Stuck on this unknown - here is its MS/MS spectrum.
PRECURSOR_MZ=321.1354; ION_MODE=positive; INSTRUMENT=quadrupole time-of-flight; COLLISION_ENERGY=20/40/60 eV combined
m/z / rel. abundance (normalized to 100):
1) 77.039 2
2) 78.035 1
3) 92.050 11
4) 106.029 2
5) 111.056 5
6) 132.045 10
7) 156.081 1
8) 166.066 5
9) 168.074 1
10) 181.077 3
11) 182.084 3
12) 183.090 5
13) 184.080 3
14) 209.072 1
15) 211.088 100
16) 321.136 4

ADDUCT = [M+H]+
FORMULA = C18H16N4O2
SMILES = O=C(Nc1ncccc1O)c1ccccc1NCc1cccnc1
